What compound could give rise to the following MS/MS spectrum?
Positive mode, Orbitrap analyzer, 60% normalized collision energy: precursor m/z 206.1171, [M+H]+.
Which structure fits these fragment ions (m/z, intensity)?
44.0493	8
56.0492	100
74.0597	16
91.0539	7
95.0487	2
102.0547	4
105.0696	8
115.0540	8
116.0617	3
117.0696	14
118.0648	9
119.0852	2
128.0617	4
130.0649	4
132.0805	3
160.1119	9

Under [M+H]+, neutral M equals 206.1171 - 1.0073 = 205.1098 Da.
My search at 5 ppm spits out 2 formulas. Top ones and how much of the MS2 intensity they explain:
C7H16ClN5 +2.0 ppm, 53%
C12H15NO2 -2.2 ppm, 100%
The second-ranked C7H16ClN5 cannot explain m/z 74.0597, whereas C12H15NO2 assigns it as C3H8NO+.
Most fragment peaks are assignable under C12H15NO2, so it is kept (-2.2 ppm, RDBE 6).
Key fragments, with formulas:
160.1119 C11H14N+, loss of formic acid (or H2O + CO) (CH2O2)
118.0648 C8H8N+, loss of C4H8O2
117.0696 C9H9+, loss of C3H7NO2
115.0540 C9H7+, loss of C3H9NO2
105.0696 C8H9+, loss of C4H7NO2
91.0539 C7H7+, loss of C5H9NO2; benzyl/tropylium
74.0597 C3H8NO+, loss of C9H8O
56.0492 C3H6N+, loss of C9H10O2
44.0493 C2H6N+, loss of C10H10O2
Give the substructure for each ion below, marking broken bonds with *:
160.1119 *C(C)N1CCc2ccccc2C1
117.0696 *CCc1ccccc1C*
115.0540 *CCc1ccccc1C*
Correct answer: CC(C(=O)O)N1CCc2ccccc2C1 with formula C12H15NO2
